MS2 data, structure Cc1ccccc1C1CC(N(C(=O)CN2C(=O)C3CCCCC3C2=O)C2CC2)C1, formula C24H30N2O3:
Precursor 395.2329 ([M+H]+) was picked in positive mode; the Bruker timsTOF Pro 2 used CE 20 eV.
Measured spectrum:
- Strong (above 30% of base peak): 145.1021 [C11H13+]	166.0870 [C9H12NO2+]	202.1596 [C14H20N+]	251.1394 [C13H19N2O3+]	395.2336 [C24H31N2O3+]
- Medium (5-30%): 194.0819 [C10H12NO3+]
Ion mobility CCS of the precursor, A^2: 201.9
